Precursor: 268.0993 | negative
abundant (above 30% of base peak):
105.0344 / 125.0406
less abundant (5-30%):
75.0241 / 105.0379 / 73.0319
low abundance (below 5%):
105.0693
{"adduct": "[M-H]-", "formula": "C13H16FNO4", "instrument": "Bruker timsTOF Pro 2", "collision_energy": "40 eV", "ccs": "166.5"}
